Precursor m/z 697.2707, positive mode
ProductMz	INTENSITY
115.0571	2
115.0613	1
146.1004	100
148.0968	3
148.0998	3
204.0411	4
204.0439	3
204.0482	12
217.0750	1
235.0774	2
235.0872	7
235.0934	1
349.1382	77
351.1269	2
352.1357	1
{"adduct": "[2M+H]+", "formula": "C18H21FN2O2S", "precursor_ion": "C36H43F2N4O4S2+", "fragments": "349.1382 C18H22FN2O2S+, 146.1004 C7H16NS+", "groups": "amide; thioether; benzene ring; pyridine; aryl fluoride", "smiles": "CSC1CCCC1N(C)C(=O)c1c[nH]c2c(C)cc(F)cc2c1=O", "instrument": "Bruker timsTOF Pro 2", "collision_energy": "40 eV", "ccs": "257.3"}
